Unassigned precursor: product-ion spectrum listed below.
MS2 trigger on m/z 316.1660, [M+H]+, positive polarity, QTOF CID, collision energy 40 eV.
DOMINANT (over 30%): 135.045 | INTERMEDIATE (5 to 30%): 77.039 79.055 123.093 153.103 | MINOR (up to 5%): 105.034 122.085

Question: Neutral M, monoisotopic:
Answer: 315.1583
Question: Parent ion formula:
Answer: C17H22N3O3+
Question: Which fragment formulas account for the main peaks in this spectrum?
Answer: 153.103 C8H13N2O+, 135.045 C8H7O2+, 77.039 C6H5+
Question: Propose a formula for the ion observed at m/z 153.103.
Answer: C8H13N2O+
Question: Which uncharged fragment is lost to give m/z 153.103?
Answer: C9H9NO2
Question: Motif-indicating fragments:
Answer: 77.039 = phenyl
Question: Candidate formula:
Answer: C17H21N3O3
Question: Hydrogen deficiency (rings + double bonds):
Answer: 9
Question: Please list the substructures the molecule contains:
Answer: secondary amine, benzene ring, pyrazole
Question: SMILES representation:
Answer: Cn1nccc1C1OCCC1CNCc1cccc2c1OCO2
